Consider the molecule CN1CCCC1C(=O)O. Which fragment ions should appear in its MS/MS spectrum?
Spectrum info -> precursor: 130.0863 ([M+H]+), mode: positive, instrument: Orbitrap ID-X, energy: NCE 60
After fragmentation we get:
84.080 100
82.065 12
42.034 21
